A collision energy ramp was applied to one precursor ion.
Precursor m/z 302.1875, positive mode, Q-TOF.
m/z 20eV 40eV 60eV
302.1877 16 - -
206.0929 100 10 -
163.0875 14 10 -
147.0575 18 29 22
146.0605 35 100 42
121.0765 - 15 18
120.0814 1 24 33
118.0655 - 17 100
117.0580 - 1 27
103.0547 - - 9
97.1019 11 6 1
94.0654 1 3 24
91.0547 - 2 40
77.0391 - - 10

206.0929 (C10H12N3O2+) dominates at low energy and 118.0655 (C8H8N+) at high energy.
1. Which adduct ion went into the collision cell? [M+H]+
2. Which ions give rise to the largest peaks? 206.0929 C10H12N3O2+, 163.0875 C9H11N2O+, 147.0575 C8H7N2O+, 146.0605 C9H8NO+, 121.0765 C7H9N2+, 120.0814 C8H10N+, 118.0655 C8H8N+, 117.0580 C8H7N+
3. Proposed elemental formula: C17H23N3O2
4. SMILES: CC1CCCC(Nc2ccc(C3CC(=O)NC(=O)N3)cc2)C1
